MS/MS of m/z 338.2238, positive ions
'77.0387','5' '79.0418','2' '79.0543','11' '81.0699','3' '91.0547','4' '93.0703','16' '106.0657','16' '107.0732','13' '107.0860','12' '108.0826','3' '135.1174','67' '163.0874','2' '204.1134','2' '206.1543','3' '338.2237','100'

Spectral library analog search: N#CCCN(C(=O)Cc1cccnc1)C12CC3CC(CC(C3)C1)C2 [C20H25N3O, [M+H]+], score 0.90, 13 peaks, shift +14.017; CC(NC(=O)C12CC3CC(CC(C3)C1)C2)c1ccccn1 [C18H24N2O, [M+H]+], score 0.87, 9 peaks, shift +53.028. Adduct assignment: [M+H]+. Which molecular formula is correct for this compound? C21H27N3O. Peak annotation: 135.1174 C10H15+, 106.0657 C7H8N+, 93.0703 C7H9+. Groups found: amide, nitrile, pyridine. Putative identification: N-(adamantan-1-yl)-N-(2-cyanoethyl)-2-(pyridin-3-yl)propanamide. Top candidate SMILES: CC(C(=O)N(CCC#N)C12CC3CC(CC(C3)C1)C2)c1cccnc1. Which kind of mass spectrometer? Bruker timsTOF Pro 2. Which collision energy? stepped 20/40/60 eV. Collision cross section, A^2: 185.4.
